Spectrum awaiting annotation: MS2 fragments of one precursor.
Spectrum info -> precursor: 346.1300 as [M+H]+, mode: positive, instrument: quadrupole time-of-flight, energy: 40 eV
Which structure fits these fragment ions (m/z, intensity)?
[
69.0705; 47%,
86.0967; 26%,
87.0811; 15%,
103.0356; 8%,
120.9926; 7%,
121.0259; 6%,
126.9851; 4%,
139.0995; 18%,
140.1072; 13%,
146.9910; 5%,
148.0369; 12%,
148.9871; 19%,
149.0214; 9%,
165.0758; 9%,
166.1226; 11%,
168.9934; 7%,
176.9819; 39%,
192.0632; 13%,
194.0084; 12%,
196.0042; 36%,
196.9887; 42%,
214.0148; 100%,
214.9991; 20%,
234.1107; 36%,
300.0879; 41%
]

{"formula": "C13H22F3NO4S", "name": "N-(1-ethoxy-3-methylbutan-2-yl)-1,1-dioxo-4-(trifluoromethyl)-1lambda6-thiolane-3-carboxamide", "smiles": "CCOCC(NC(=O)C1CS(=O)(=O)CC1C(F)(F)F)C(C)C"}
